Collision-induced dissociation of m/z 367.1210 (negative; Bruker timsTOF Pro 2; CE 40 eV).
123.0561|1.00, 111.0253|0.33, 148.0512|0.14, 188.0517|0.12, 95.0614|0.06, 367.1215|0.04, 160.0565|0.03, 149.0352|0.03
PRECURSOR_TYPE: [M-H]-. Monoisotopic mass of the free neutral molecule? 368.1285. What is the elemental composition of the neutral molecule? C19H17FN4O3. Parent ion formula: C19H16FN4O3-. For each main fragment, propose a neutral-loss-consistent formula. 148.0512 C7H6N3O-; 123.0561 C6H7N2O-; 111.0253 C6H4FO-. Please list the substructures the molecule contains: amide; benzene ring; pyridine; aryl fluoride. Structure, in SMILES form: Cc1n[nH]c(=O)c(C(=O)NCc2cccnc2Oc2cccc(F)c2)c1C. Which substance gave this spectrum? N-{[2-(3-fluorophenoxy)pyridin-3-yl]methyl}-5,6-dimethyl-3-oxo-2,3-dihydropyridazine-4-carboxamide.
